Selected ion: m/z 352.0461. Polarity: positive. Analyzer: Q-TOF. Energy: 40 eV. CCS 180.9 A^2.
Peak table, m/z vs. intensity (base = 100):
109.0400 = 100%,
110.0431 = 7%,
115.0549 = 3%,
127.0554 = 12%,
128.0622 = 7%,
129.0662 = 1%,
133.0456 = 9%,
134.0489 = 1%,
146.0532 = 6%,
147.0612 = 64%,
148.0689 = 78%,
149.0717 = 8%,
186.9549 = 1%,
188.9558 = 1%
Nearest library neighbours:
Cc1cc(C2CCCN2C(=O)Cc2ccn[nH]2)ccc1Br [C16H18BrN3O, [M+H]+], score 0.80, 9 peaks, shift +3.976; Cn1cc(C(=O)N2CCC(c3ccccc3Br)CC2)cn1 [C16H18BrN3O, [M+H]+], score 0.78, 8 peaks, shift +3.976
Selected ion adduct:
[M+H]+
Neutral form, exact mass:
351.0383
MolecularFormula:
C15H15BrFN3O
Precursor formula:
C15H16BrFN3O+
Substructures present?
amide; benzene ring; pyrazole; aryl fluoride; aryl bromide
Putative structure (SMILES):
Cc1cc(C(=O)NC2CC(c3ccc(F)c(Br)c3)C2)[nH]n1
